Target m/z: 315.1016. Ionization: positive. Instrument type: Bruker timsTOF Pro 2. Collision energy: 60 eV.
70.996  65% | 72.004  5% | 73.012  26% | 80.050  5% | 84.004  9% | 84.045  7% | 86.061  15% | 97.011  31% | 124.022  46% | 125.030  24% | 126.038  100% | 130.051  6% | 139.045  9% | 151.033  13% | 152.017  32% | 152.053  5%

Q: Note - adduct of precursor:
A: [M+H]+
Q: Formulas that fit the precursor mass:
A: C13H18N2O5S (+2.2 ppm), C10H16F6O4 (-3.0 ppm), C14H11FN6O2 (+5.0 ppm), C15H16F2O5 (-7.2 ppm), C10H20Cl2N4O3 (+9.8 ppm); 62 CHNOPSFCl formulas within 10 ppm
Q: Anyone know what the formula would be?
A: C13H18N2O5S
Q: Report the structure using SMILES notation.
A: COC(C)c1nc(C)c(C(=O)N2CCOC(C(=O)O)C2)s1
